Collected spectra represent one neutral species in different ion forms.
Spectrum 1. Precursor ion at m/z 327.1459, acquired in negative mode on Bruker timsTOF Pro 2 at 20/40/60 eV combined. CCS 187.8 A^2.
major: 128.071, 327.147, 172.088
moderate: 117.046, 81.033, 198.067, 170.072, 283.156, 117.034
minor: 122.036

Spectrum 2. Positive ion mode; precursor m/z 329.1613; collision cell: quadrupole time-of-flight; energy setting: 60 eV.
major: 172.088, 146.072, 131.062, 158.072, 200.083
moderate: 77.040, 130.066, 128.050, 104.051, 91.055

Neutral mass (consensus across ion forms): 328.1532 from 327.1459 as [M-H]-; 328.1540 from 329.1613 as [M+H]+
1. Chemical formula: C17H20N4O3
2. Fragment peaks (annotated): from the [M+H]+ precursor, 200.083 C11H10N3O+, 172.088 C10H10N3+, 158.072 C9H8N3+, 146.072 C8H8N3+, 77.040 C6H5+
3. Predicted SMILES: O=C(O)C1CCCN(C(=O)CCc2nncn2-c2ccccc2)C1
